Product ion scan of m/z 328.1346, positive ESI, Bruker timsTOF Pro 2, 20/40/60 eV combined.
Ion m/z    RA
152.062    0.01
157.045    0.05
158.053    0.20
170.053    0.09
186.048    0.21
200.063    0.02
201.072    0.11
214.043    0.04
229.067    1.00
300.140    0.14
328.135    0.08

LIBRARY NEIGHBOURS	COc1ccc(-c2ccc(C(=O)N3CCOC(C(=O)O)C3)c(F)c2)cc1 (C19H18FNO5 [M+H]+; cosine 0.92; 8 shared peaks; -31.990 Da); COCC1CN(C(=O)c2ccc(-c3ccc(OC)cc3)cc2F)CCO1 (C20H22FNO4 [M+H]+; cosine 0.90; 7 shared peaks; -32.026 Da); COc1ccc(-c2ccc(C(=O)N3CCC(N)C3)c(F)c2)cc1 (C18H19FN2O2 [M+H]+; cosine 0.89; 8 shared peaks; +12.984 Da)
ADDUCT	[M+H-NH3]+
NEUTRAL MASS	344.1536
CANDIDATE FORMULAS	C19H21FN2O3 (+0.7 ppm), C14H30ClO5P (+5.6 ppm), C13H26ClFN2O5 (+7.1 ppm), C11H22F2N4O6 (+9.1 ppm); 62 CHNOPSFCl formulas within 10 ppm
FORMULA	C19H21FN2O3
SMILES	COc1ccc(-c2ccc(C(=O)NCC(C)(C)C(N)=O)c(F)c2)cc1
